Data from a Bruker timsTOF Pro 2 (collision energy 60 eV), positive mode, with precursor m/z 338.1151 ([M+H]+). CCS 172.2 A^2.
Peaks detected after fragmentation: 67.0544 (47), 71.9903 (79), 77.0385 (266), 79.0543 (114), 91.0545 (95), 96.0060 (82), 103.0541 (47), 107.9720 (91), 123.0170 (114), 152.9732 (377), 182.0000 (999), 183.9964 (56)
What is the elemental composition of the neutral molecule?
C13H18F3N3O2S
Proposed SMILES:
CCOC1CC(O)C12CCN(c1nnc(C(F)(F)F)s1)CC2
